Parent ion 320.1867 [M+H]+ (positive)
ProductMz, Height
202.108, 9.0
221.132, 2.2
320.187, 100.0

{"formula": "C19H21N5", "rdbe": "12", "smiles": "c1cc(C)ccc1C1CC(c2cccc(C)c2)n2nc(N)nc2N1", "instrument": "Orbitrap ID-X", "collision_energy": "NCE 15%"}
